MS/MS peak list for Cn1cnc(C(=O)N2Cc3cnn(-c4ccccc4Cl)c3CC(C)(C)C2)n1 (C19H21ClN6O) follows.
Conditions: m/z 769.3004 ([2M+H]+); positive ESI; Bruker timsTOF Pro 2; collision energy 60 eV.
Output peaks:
170.0850:21 205.0535:100 259.1004:5
CCS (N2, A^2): 268.9
